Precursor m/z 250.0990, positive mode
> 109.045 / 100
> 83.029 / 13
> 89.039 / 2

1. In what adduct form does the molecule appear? [M+H]+
2. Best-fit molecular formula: C12H12FN3O2
3. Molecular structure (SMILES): c1cc(Cn2nnc(C(=O)O)c2CC)ccc1F
4. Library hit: 5-ethyl-1-[(4-fluorophenyl)methyl]-1H-1,2,3-triazole-4-carboxylic acid
5. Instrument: Bruker timsTOF Pro 2
6. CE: stepped 20/40/60 eV
7. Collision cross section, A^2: 153.6
